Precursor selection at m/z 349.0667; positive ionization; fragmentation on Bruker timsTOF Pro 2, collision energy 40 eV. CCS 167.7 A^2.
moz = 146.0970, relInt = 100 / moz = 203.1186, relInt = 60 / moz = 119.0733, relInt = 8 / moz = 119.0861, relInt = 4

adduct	[M+H]+
formula	C15H17BrN4O
precursor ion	C15H18BrN4O+
fragments	203.1186 C12H15N2O+, 146.0970 C10H12N+, 119.0733 C8H9N+
smiles	C1(=O)NCCC1Nc1ccc(CCn2cc(Br)cn2)cc1
